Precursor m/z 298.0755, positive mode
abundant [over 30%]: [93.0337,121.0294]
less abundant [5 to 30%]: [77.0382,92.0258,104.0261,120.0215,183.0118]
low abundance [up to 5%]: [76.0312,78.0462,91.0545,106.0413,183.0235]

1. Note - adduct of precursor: [M+H]+
2. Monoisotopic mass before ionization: 297.0671
3. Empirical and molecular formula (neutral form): C13H15NO5S
4. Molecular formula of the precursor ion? C13H16NO5S+
5. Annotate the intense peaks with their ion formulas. 183.0118 C8H7O3S+; 104.0261 C7H4O+; 77.0382 C6H5+; 76.0312 C6H4+
6. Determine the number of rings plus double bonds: 7
7. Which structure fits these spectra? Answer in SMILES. CS(=O)(=O)c1ccc(C(=O)NCC2(C(=O)O)CC2)cc1
8. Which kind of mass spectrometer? Bruker timsTOF Pro 2
9. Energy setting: 60 eV
